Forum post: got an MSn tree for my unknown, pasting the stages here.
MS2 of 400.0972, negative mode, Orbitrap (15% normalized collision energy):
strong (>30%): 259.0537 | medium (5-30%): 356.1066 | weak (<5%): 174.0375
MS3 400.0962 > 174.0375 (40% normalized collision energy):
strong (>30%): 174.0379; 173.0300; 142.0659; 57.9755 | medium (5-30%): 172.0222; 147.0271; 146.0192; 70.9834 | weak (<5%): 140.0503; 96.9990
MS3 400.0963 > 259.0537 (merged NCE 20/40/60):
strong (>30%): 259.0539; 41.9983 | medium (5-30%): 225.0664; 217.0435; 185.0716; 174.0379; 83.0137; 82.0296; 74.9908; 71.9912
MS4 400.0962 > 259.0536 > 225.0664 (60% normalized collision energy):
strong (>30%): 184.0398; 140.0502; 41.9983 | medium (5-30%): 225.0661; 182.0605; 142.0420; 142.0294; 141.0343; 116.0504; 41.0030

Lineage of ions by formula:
C19H18N3O5S- -(C6H7NO3)-> C13H11N2O2S- -(H2S)-> C13H9N2O2-
{"adduct": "[M-H]-", "formula": "C19H19N3O5S", "smiles": "Cc1onc(-c2ccccc2)c1C(=O)NC1C(=O)N2C1SC(C)(C)C2C(=O)O", "name": "oxacillin"}
